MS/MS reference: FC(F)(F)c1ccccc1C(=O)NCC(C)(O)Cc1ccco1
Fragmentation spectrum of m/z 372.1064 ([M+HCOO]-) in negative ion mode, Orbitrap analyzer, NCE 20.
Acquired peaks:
mz	rel_int
44.9976	56
98.0242	3
244.0579	100
308.0894	3
326.0999	91
